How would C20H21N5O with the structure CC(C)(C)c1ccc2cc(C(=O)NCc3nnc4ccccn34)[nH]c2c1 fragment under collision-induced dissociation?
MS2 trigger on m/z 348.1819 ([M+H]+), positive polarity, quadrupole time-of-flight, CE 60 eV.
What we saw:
157.0890 (999) "C11H11N+"
200.1075 (419) "C13H14NO+"
120.0560 (379) "C6H6N3+"
132.0561 (221) "C7H6N3+"
93.0453 (120)
78.0345 (111)
145.1015 (74)
175.0619 (55) "C8H7N4O+"
172.1127 (52) "C12H14N+"
129.0647 (46)
130.0747 (41)
185.0836 (37)
142.0654 (30)
156.0810 (28) "C11H10N+"
115.0546 (22)
184.0760 (22) "C12H10NO+"
Ion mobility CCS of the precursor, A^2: 199.5
